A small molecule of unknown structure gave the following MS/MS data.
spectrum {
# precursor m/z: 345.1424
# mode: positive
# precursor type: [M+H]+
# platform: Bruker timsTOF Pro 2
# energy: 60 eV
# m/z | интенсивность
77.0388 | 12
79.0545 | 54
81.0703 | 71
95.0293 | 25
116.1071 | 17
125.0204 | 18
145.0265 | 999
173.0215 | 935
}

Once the [M+H]+ adduct is accounted for, M = 345.1424 - 1.0073 = 344.1351 Da.
10 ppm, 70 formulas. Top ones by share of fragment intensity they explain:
C16H19F3N2O3 +1.0 ppm, 100%
C11H17FN8O4 -1.6 ppm, 100%
C12H18F2N8S +2.3 ppm, 100%
C19H18F2N2O2 +4.3 ppm, 100%
C16H22F2N2O2S -5.5 ppm, 100%
Candidates C16H19F3N2O3 and C11H17FN8O4 explain the spectrum equally; C16H19F3N2O3 is correct (+1.0 ppm, RDBE 7).
Annotated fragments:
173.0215 C8H4F3O+, loss of C8H16N2O2
145.0265 C7H4F3+, loss of C9H16N2O3
81.0703 C6H9+, loss of C10H11F3N2O3
79.0545 C6H7+, loss of C10H13F3N2O3
For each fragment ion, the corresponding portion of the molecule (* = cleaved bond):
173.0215 *C(=O)c1ccc(C(F)(F)F)cc1
145.0265 *c1ccc(C(F)(F)F)cc1
79.0545 *c1ccc(*)cc1
Verdict: N(CCC1CCCO1)C(=O)CNC(=O)c1ccc(C(F)(F)F)cc1 (formula C16H19F3N2O3).
